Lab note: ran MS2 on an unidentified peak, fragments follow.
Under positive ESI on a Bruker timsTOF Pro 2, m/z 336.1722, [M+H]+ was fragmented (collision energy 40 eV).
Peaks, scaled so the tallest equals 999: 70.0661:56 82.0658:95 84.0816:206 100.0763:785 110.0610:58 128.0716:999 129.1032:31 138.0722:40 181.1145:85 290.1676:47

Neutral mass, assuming [M+H]+: 336.1722 - 1.0073 = 335.1649 Da.
Accurate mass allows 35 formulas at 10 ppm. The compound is C17H22FN3O3 (+1.2 ppm, 8 rings plus double bonds).
Product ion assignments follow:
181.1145 C10H14FN2+, loss of C7H9NO3
128.0716 C6H10NO2+, loss of C11H13FN2O
100.0763 C5H10NO+, loss of C12H13FN2O2
84.0816 C5H10N+, loss of C12H13FN2O3
82.0658 C5H8N+, loss of C12H15FN2O3
Suggested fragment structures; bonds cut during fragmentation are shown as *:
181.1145 *N1CCN(c2ccccc2F)CC1
128.0716 *CN1CCCC1C(=O)O
100.0763 *C(=O)C1CCCN1*
84.0816 *CN1CCCC1*
What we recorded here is (2R)-1-{2-[4-(2-fluorophenyl)piperazin-1-yl]-2-oxoethyl}pyrrolidine-2-carboxylic acid, with formula C17H22FN3O3 and SMILES O=C(O)C1CCCN1CC(=O)N1CCN(c2ccccc2F)CC1.
